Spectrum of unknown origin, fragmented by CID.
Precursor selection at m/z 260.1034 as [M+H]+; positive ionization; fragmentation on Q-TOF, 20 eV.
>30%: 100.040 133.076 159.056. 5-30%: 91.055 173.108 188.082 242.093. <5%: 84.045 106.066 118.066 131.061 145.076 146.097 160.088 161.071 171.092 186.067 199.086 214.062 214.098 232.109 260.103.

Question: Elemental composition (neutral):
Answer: C13H13N3O3
Question: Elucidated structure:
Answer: Cc1ccc(-c2noc(C3CCOC(=O)N3)n2)cc1
